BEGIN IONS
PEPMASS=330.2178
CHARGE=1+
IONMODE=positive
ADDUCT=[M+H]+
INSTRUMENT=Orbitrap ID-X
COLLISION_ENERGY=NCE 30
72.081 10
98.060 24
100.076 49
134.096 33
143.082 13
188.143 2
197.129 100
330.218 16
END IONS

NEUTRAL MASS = 329.2103
FORMULA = C19H27N3O2
SMILES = C(CC)(CNC(=O)C1CCCC(=O)N1)N1CCc2ccccc2C1
